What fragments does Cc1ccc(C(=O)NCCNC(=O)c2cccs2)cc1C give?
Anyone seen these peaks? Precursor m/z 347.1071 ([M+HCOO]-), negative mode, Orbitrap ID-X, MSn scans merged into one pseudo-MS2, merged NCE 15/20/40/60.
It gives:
abundant (over 30%) | 301.1008 / 41.9983 / 82.9960 / 44.9977
less abundant (5 to 30%) | 217.0979 / 120.0255
low abundance (up to 5%) | 148.0768 / 56.9803
